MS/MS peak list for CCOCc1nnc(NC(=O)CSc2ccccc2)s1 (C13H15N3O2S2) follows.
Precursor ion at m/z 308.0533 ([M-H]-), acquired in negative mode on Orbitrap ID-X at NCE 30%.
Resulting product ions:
BEGIN PEAKS
m=158.038 h=100;
m=191.027 h=72;
m=308.052 h=41;
m=57.975 h=25;
m=149.006 h=14;
m=109.011 h=8;
m=72.986 h=4;
m=234.069 h=4
END PEAKS
